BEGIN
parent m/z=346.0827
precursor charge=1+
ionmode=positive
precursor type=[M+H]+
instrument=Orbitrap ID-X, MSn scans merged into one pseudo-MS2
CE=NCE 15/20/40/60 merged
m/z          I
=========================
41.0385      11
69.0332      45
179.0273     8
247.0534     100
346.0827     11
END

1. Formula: C14H14F3N3O2S
2. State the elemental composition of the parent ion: C14H15F3N3O2S+
3. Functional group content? amide, thiophene, trifluoromethyl
4. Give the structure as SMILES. CC(Cn1nc(-c2cccs2)ccc1=O)C(=O)NCC(F)(F)F
